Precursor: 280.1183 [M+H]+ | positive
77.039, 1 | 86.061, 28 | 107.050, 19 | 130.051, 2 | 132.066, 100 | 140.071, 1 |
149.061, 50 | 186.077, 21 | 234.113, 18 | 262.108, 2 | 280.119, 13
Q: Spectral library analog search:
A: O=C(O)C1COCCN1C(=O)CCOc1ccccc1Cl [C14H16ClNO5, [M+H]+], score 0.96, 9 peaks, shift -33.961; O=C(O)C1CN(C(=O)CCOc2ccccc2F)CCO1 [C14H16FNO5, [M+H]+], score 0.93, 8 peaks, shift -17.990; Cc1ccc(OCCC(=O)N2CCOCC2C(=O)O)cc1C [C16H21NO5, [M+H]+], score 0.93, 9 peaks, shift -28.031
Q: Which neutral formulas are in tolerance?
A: C14H17NO5 (+1.3 ppm), C9H17F4NO4 (+5.9 ppm), C12H22FNOS2 (-6.0 ppm), C13H18N3O2P (-9.5 ppm); 16 CHNOPSFCl formulas within 10 ppm
Q: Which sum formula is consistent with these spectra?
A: C14H17NO5
Q: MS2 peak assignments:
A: 234.113 C13H16NO3+, 186.077 C8H12NO4+, 149.061 C9H9O2+, 132.066 C5H10NO3+, 107.050 C7H7O+, 86.061 C4H8NO+
Q: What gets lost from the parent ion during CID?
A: CH2O2 (formic acid (or H2O + CO)) to 234.113
Q: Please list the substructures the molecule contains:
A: carboxylic acid; amide; benzene ring; morpholine
Q: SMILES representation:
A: O=C(O)C1COCCN1C(=O)CCOc1ccccc1
Q: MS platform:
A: Bruker timsTOF Pro 2
Q: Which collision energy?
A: 20 eV
Q: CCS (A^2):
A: 163.9
